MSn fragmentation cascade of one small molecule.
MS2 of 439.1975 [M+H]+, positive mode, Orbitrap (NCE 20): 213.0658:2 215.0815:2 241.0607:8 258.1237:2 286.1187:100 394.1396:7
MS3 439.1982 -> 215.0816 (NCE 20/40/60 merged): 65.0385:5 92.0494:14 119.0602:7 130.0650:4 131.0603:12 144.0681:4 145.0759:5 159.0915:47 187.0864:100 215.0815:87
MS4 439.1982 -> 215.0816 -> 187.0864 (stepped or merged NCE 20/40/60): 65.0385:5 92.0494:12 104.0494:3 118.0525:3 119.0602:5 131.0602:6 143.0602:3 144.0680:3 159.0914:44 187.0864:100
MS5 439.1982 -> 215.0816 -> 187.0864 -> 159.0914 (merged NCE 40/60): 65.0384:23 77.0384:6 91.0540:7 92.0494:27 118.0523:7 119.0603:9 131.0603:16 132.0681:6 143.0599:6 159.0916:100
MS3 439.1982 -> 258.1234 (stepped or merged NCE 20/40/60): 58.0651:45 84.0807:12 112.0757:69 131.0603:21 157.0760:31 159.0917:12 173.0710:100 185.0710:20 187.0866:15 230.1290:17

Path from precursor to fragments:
C23H27N4O5+ -(C11H16N2O3)-> C12H11N2O2+ -(CO)-> C11H11N2O+ -(CO)-> C10H11N2+
C23H27N4O5+ -(C9H11NO3)-> C14H16N3O2+
{"formula": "C23H26N4O5", "name": "3-(4-{[(3,5-DIMETHOXYPHENYL)CARBAMOYL]METHYL}-3-OXO-3,4-DIHYDROQUINOXALIN-2-YL)-N-ETHYLPROPANAMIDE", "smiles": "c1(NC(=O)Cn2c(=O)c(CCC(=O)NCC)nc3ccccc32)cc(OC)cc(OC)c1"}
